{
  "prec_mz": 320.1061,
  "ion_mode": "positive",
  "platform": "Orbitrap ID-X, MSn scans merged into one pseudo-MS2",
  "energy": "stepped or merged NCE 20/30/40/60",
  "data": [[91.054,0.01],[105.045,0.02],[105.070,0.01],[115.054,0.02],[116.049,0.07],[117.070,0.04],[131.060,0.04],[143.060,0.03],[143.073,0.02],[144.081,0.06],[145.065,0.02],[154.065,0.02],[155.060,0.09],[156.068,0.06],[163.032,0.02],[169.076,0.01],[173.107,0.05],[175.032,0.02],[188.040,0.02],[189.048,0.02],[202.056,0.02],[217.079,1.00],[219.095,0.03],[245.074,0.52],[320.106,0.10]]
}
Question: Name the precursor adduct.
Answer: [M+H]+
Question: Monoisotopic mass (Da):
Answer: 319.0991
Question: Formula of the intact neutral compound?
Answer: C15H17N3O3S
Question: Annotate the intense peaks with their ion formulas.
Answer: 245.074 C13H13N2OS+, 219.095 C12H15N2S+, 217.079 C12H13N2S+, 173.107 C11H13N2+, 155.060 C10H7N2+, 144.081 C10H10N+, 131.060 C8H7N2+
Question: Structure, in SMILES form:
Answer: N#Cc1cc2c(nc1SCC(=O)NCC(=O)O)CCCCC2
